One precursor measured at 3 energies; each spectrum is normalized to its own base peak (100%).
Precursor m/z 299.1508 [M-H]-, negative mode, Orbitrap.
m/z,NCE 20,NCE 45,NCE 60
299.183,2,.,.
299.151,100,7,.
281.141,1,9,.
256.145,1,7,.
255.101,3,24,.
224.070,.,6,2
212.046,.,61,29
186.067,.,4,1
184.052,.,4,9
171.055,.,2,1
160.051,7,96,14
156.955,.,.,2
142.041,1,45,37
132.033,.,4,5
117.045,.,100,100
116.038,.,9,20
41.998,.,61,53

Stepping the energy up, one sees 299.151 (C16H19N4O2-) lose its lead to 117.045 (C7H5N2-).
Q: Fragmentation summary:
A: 255.101 C14H13N3O2-; 212.046 C11H6N3O2-; 160.051 C8H6N3O-; 142.041 C8H4N3-; 117.045 C7H5N2-; 116.038 C7H4N2-; 41.998 CNO-
Q: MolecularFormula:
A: C16H20N4O2
Q: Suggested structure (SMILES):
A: C1(CC(C)C)C(=O)NCCN1C(=O)c1cc2cnccc2[nH]1
